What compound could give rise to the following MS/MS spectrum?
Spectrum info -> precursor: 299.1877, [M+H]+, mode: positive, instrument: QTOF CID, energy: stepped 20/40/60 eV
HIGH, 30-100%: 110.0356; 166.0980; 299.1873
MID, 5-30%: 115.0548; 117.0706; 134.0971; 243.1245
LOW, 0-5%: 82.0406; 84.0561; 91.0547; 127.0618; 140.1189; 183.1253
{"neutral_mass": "298.1794", "precursor_ion": "C17H23N4O+", "neutral_losses": "C4H8 (butene) to 243.1245", "formula": "C17H22N4O", "rdbe": "9", "smiles": "CC(C)Cn1cc(NC(=O)NC2Cc3ccccc3C2)cn1"}
